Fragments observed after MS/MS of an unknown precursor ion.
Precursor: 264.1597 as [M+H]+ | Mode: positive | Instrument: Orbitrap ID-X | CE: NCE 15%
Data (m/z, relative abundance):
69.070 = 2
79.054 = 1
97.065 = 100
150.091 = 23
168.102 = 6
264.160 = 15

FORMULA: C15H21NO3
SMILES: CC1(C)CC1C(=O)Nc1ccc(CCO)cc1OC
